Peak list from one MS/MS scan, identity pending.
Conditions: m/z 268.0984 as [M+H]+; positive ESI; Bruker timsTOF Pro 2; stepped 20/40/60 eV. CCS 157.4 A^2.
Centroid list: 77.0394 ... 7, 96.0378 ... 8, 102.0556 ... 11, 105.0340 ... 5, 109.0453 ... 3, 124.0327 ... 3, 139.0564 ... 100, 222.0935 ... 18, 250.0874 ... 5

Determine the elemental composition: C13H14FNO4. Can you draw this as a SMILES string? COc1ccc(CC(=O)NC2(C(=O)O)CC2)cc1F. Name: 1-[2-(3-fluoro-4-methoxyphenyl)acetamido]cyclopropane-1-carboxylic acid.
